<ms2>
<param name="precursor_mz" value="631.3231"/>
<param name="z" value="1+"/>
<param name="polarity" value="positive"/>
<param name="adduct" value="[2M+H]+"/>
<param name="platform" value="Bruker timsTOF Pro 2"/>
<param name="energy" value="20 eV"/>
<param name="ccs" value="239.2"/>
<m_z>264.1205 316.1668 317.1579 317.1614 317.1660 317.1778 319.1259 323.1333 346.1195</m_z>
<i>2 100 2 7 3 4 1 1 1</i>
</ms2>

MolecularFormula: C17H21N3O3. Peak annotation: 316.1668 C17H22N3O3+. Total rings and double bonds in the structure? 9.
